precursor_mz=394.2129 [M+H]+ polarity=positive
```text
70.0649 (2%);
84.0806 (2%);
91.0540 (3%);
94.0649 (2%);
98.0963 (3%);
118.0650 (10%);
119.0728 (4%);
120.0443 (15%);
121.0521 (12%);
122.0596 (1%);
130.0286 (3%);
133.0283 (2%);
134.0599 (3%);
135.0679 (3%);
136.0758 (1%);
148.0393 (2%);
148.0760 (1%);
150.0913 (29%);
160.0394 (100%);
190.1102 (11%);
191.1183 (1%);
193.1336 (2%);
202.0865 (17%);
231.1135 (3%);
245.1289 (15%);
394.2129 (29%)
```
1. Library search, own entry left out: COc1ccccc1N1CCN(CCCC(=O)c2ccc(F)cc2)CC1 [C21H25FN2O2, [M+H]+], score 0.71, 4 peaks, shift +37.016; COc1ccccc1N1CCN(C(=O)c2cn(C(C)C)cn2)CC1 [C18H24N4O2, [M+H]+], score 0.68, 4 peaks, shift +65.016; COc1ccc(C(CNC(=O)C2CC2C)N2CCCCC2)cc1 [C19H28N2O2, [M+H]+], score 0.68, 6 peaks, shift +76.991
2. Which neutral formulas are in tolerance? C10H26F3N9O4 (-0.9 ppm), C23H27N3O3 (+1.0 ppm), C16H33ClN5O2P (-1.1 ppm), C15H31N5O5S (+2.6 ppm); 33 CHNOPSFCl formulas within 5 ppm
3. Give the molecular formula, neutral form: C23H27N3O3
4. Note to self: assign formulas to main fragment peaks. 245.1289 C14H17N2O2+; 202.0865 C12H12NO2+; 190.1102 C11H14N2O+; 160.0394 C9H6NO2+; 150.0913 C9H12NO+; 121.0521 C7H7NO+; 120.0443 C7H6NO+; 118.0650 C8H8N+
5. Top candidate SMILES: COc1ccccc1N1CCN(CCCCN2C(=O)c3ccccc3C2=O)CC1
6. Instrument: Orbitrap ID-X
7. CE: stepped or merged NCE 20/45/60
